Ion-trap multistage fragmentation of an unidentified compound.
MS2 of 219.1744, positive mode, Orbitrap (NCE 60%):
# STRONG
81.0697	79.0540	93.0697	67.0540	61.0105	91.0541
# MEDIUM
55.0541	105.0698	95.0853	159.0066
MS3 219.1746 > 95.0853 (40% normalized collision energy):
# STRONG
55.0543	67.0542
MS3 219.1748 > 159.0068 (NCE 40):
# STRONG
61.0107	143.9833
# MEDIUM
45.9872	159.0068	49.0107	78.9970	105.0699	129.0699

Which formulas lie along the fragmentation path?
C15H23O+ -(C8H12O)-> C7H11+
{"adduct": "[M+H]+", "formula": "C15H22O", "class": "Lipids and lipid-like molecules > Prenol lipids > Sesquiterpenoids", "smiles": "C=C(C)C1CCC2=CC(=O)CC(C)C2(C)C1", "name": "Nootkatone", "reported_from": "Cyperus rotundus, Citrus maxima, among others"}
